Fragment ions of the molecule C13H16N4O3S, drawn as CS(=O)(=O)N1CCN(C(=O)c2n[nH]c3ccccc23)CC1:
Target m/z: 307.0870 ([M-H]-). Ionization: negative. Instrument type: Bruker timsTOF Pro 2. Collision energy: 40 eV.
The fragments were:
M/Z	Intensity
78.9727	15
93.9963	66
117.0462	100
143.0614	4
163.0546	22
186.0667	35
229.1094	11
